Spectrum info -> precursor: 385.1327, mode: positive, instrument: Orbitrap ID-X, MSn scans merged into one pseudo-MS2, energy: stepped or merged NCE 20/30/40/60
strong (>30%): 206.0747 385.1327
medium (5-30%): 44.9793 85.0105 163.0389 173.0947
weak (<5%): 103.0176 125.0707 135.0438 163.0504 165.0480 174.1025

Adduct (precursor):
[M+H]+
What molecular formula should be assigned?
C19H20N4O3S
Which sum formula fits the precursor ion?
C19H21N4O3S+
Identify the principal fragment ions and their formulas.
206.0747 C10H12N3S+, 163.0389 C9H7O3+, 135.0438 C8H7O2+
Compute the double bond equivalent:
12
Structural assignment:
COC(=O)c1ccc(C(=O)NCCc2csc(-n3nc(C)cc3C)n2)cc1
